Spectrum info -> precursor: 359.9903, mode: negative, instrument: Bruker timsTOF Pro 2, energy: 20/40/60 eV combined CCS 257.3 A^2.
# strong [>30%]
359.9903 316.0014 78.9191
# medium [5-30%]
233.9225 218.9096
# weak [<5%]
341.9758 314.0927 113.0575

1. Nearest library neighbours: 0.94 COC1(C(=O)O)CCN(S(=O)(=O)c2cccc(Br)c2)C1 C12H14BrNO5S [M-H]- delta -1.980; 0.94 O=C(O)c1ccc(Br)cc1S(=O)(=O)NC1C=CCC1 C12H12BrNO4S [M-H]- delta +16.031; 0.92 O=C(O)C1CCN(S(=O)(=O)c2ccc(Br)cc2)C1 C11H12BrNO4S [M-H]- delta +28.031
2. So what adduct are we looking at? [M-H]-
3. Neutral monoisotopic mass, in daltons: 360.9983
4. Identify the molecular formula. C13H16BrNO4S
5. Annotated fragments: 316.0014 C12H15BrNO2S-; 233.9225 C6H5BrNO2S-; 218.9096 C6H4BrO2S-; 78.9191 Br-
6. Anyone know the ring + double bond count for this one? 6
7. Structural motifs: carboxylic acid, sulfonamide, benzene ring, pyrrolidine, aryl bromide
8. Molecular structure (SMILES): O=C(O)CCC1CCCN1S(=O)(=O)c1cccc(Br)c1
